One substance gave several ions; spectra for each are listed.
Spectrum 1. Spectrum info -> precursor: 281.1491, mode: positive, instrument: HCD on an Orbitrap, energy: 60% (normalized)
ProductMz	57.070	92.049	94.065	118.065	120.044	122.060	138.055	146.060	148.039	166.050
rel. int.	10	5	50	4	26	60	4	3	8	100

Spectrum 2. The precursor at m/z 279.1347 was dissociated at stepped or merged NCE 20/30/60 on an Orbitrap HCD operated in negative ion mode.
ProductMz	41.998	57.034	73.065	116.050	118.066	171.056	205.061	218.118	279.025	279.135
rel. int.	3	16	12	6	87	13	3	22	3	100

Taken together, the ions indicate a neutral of 280.1418 from 281.1491 as [M+H]+, 280.1420 from 279.1347 as [M-H]-.
{"formula": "C14H20N2O4", "fragments": "from the [M+H]+ precursor, 148.039 C8H6NO2+, 122.060 C7H8NO+, 120.044 C7H6NO+, 94.065 C6H8N+, 57.070 C4H9+", "smiles": "CC(C)(C)OC(=O)Nc1ccc(C(N)CC(=O)O)cc1"}
